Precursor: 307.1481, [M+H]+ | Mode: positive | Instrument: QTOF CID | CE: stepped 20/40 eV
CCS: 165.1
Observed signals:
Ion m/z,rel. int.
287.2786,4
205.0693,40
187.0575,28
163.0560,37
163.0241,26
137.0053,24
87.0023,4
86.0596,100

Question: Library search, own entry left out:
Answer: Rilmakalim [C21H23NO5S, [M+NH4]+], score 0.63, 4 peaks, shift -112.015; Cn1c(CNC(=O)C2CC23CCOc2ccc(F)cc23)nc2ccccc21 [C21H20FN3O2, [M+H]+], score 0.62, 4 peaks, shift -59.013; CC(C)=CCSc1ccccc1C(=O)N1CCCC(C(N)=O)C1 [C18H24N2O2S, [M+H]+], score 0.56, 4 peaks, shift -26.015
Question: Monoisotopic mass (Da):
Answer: 306.1402
Question: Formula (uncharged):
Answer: C16H22N2O2S
Question: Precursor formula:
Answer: C16H23N2O2S+
Question: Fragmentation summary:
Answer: 205.0693 C12H13OS+, 187.0575 C12H11S+, 86.0596 C4H8NO+
Question: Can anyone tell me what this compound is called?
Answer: 4-({2-[(3-methylbut-2-en-1-yl)sulfanyl]phenyl}formamido)butanamide
Question: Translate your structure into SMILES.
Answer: CC(C)=CCSc1ccccc1C(=O)NCCCC(N)=O
